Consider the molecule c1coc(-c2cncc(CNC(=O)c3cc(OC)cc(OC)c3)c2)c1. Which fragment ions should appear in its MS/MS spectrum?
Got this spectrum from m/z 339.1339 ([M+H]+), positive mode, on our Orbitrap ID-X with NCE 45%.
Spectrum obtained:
122.0364 = 3 (C7H6O2+); 124.0520 = 5 (C7H8O2+); 130.0653 = 4 (C9H8N+); 137.0600 = 4 (C8H9O2+); 151.0391 = 2 (C8H7O3+); 152.0471 = 3 (C8H8O3+); 155.0704 = 23; 158.0602 = 40 (C10H8NO+);
165.0548 = 100 (C9H9O3+); 173.0713 = 11 (C10H9N2O+); 176.0710 = 4 (C10H10NO2+); 321.1238 = 6 (C19H17N2O3+); 339.1342 = 27 (C19H19N2O4+)
